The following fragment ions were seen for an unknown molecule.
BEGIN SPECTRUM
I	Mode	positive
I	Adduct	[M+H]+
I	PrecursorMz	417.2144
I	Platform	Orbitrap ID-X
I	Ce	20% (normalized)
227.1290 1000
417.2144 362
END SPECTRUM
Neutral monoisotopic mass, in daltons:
416.2073
Candidate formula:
C22H24N8O
Compute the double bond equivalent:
15
Predicted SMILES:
c1(OCC2CCN(c3ncnc4cnccc34)CC2)cc(-n2nc(C)cc2C)ncn1
